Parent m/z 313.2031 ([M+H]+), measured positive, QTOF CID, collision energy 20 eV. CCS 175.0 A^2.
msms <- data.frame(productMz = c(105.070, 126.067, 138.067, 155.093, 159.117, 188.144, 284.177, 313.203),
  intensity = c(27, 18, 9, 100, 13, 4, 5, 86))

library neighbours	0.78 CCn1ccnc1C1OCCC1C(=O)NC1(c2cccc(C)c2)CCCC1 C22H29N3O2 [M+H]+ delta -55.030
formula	C18H24N4O
fragments	284.177 C17H22N3O+; 188.144 C13H18N+; 159.117 C12H15+; 155.093 C6H11N4O+; 138.067 C6H8N3O+; 126.067 C5H8N3O+; 105.070 C8H9+
smiles	Cc1ccccc1CC(NCc1nnc2n1CCOC2)C1CC1
name	[1-cyclopropyl-2-(2-methylphenyl)ethyl]({5H,6H,8H-[1,2,4]triazolo[3,4-c][1,4]oxazin-3-yl}methyl)amine
